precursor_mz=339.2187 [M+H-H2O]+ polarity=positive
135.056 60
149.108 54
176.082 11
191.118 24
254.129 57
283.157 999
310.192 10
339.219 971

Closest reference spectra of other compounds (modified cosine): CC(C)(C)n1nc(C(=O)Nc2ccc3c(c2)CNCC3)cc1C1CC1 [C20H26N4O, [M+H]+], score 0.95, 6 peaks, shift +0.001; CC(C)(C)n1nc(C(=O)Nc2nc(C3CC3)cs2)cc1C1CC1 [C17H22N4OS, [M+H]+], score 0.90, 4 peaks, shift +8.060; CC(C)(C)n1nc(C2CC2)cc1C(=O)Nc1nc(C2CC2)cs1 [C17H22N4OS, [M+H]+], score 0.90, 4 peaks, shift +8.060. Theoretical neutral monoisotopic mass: 356.2212. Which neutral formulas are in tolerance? C20H28N4O2 (+2.1 ppm), C10H29FN10OS (-3.0 ppm), C17H32N4O2S (-7.3 ppm); 35 CHNOPSFCl formulas within 10 ppm. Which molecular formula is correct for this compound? C20H28N4O2. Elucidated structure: CCC(c1ccncc1)N(C)C(=O)NCc1ccc(OC(C)(C)C)nc1. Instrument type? Bruker timsTOF Pro 2. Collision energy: 20 eV. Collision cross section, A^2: 204.8.
